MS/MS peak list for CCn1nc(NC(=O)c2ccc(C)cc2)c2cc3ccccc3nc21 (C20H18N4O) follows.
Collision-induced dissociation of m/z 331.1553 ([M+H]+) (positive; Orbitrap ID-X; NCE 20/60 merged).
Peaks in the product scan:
Strong (over 30%): [119.0488,331.1552]
Medium (5 to 30%): [91.0539]
Weak (up to 5%): [109.0644,155.0600,186.0660,285.1138]
